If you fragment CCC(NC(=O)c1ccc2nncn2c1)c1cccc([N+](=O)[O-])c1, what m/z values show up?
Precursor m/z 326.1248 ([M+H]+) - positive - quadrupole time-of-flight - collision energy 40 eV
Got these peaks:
strong (>30%): 118.0404 [C6H4N3+] 163.0618 [C7H7N4O+]
medium (5-30%): 108.0557 119.0479 120.0557 [C6H6N3+] 136.0397 [C7H6NO2+] 146.0354 [C7H4N3O+] 148.0507 [C7H6N3O+] 251.0927 [C14H11N4O+] 280.1322 [C16H16N4O+] 326.1255 [C16H16N5O3+]
weak (<5%): 93.0450 133.0890 [C9H11N+] 145.0517 [C7H5N4+]
CCS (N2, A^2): 183.1
